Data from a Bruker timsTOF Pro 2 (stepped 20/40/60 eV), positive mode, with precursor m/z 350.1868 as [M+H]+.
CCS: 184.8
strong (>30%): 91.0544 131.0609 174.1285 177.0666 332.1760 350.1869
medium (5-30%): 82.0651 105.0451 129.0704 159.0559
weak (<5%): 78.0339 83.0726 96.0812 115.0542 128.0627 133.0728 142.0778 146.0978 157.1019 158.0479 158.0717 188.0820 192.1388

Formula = C21H23N3O2
Smiles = C(c1ccccc1)C1(CO)CCCN1C(=O)Cc1cn2ccccc2n1
